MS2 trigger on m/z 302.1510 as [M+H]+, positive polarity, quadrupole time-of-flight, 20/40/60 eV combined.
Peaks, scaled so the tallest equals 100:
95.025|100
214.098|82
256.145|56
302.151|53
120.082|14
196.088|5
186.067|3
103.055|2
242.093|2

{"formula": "C16H19N3O3", "smiles": "CCCn1nccc1C(=O)Nc1cccc(C(C)C(=O)O)c1"}
